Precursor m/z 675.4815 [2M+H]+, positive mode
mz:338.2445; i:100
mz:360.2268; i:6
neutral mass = 337.2365
formula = C18H31N3O3
precursor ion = C36H63N6O6+
smiles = CC(=O)NCC(=O)NCC1CCC(CNC(=O)C2(C)CCC2)CC1
instrument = Bruker timsTOF Pro 2
collision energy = 20 eV
ccs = 261.2
